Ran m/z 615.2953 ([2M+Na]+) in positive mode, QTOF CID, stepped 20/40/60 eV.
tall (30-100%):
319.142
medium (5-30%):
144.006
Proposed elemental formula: C18H20N2O2
Functional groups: amide; benzene ring; pyridine; pyrrolidine
Enter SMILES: c1cccc(CCC2CCCN2C(=O)c2cccnc2O)c1
